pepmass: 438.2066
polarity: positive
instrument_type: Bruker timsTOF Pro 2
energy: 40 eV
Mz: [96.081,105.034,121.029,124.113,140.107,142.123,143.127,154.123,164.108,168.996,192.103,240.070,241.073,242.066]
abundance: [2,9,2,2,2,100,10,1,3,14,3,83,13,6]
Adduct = [M+H]+
Formula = C21H31N3O5S
Groups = amide, sulfonamide, benzene ring, piperidine
Smiles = CCN(CC)S(=O)(=O)c1cccc(C(=O)NCC(=O)N2CCCC3COCCC32)c1
